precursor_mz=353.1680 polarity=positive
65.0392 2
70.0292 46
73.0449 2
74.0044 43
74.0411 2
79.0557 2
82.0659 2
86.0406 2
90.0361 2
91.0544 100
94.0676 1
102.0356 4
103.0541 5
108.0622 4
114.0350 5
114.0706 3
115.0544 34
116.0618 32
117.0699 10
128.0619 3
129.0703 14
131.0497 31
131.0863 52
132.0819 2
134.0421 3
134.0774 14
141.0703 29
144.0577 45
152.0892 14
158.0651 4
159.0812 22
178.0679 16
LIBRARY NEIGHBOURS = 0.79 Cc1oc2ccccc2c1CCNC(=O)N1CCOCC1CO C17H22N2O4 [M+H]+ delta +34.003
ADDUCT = [M+H]+
FORMULA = C18H22F2N2O3
SMILES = Cc1oc2ccccc2c1CCNC(=O)N1CCOC(C)(C(F)F)C1
NAME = 2-(difluoromethyl)-2-methyl-N-[2-(2-methyl-1-benzofuran-3-yl)ethyl]morpholine-4-carboxamide
INSTRUMENT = Bruker timsTOF Pro 2
COLLISION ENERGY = 60 eV
CCS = 174.9
